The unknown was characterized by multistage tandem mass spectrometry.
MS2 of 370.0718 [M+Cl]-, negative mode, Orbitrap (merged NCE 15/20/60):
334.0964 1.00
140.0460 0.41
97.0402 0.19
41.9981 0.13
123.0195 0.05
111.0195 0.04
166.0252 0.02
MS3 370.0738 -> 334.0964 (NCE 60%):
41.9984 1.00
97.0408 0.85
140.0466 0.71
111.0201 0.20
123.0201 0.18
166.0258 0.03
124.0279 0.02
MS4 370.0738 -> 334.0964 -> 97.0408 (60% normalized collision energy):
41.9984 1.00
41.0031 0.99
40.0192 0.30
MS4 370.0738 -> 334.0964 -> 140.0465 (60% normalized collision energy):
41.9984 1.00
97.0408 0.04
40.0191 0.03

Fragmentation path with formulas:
C16H18Cl2N3O3- -(ClH)-> C16H17ClN3O3- -(C12H12ClNO2)-> C4H5N2O-
C16H18Cl2N3O3- -(ClH)-> C16H17ClN3O3- -(C11H11ClO)-> C5H6N3O2-
Q: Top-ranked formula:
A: C16H18ClN3O3
Q: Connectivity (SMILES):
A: CCCC(C(=O)NCc1cc(=O)[nH]c(=O)[nH]1)c1ccc(Cl)cc1
